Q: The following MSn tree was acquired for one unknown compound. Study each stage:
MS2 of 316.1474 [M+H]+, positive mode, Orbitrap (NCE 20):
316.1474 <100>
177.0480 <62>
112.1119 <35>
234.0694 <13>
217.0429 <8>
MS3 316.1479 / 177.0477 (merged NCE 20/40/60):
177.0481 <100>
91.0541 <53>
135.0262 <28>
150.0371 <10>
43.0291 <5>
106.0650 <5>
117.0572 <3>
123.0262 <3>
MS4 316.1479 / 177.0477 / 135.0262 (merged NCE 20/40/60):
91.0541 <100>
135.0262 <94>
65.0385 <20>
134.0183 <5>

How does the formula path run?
C17H22N3OS+, minus C8H13NO gives C9H9N2S+, minus CH2N2 gives C8H7S+
Based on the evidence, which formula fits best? C17H21N3OS
Q: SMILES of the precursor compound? O=C(CNC1CCCCC1)Nc1nc(-c2ccccc2)cs1
